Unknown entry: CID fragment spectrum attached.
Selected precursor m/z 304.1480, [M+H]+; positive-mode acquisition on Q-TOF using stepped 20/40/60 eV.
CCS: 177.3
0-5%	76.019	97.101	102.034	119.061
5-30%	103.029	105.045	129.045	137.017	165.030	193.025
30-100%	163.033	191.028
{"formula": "C16H21N3OS", "smiles": "CC(Sc1cc(C#N)ccn1)C(=O)NC1CCCCC1C"}
